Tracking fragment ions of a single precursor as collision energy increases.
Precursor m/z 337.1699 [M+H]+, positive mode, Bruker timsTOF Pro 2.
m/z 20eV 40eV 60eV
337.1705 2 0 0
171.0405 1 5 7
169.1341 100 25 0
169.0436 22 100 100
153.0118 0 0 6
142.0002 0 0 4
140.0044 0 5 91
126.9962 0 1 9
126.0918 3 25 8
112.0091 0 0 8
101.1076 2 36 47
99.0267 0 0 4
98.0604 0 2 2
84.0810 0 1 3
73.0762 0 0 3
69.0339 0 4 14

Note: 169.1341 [C9H17N2O+] is the top peak at low CE, replaced by 169.0436 [C7H9N2OS+] once the energy is high.
formula: C16H24N4O2S
smiles: C1CC1C(=O)N1CCCN(C(=O)Nc2nc(CCC)cs2)CC1
